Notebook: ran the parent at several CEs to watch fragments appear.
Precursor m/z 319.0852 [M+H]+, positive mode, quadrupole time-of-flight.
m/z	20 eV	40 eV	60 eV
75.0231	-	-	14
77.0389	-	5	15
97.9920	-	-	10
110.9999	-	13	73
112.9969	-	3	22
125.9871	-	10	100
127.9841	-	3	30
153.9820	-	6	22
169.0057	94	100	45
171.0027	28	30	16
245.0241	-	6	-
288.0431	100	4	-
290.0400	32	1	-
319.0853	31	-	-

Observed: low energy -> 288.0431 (C15H11ClNO3+) base peak; high energy -> 125.9871 (C6H3ClO+) base peak.
FRAGMENTS: 288.0431 C15H11ClNO3+, 169.0057 C8H6ClO2+, 153.9820 C7H3ClO2+, 125.9871 C6H3ClO+, 110.9999 C6H4Cl+, 97.9920 C5H3Cl+, 77.0389 C6H5+, 75.0231 C6H3+
FORMULA: C16H15ClN2O3
SMILES: CNC(=O)c1cccc(NC(=O)c2cc(Cl)ccc2OC)c1
NAME: 5-chloro-2-methoxy-N-[3-(methylcarbamoyl)phenyl]benzamide
